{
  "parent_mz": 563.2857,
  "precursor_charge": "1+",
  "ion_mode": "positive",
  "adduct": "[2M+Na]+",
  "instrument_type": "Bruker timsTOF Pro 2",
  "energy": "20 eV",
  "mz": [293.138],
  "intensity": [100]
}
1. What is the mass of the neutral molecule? 270.1481
2. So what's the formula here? C15H18N4O
